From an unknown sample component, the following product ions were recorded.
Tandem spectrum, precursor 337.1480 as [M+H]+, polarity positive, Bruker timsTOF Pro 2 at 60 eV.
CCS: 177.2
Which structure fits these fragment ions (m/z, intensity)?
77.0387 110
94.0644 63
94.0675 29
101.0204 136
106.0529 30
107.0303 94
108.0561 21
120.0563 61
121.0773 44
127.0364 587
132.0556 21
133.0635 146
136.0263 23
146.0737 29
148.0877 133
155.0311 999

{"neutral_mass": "336.1398", "precursor_ion": "C16H19F2N4O2+", "fragments": "155.0311 C8H5F2O+, 127.0364 C7H5F2+, 106.0529 C6H6N2+, 94.0644 C6H8N+, 77.0387 C6H5+", "diagnostic_ions": "77.0387 = phenyl", "formula": "C16H18F2N4O2", "rdbe": "9", "groups": "amide, alcohol, benzene ring, aryl fluoride", "smiles": "Cc1ccc(F)c(C(=O)NCC2CC(c3nnc[nH]3)CC2O)c1F"}
